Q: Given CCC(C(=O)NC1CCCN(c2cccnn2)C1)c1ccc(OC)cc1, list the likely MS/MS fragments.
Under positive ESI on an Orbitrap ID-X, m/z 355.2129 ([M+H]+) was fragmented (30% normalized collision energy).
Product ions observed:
**strong [over 30%]** 162.1026 / 179.1292
**medium [5 to 30%]** 149.0961 / 355.2132
**weak [up to 5%]** 121.0647
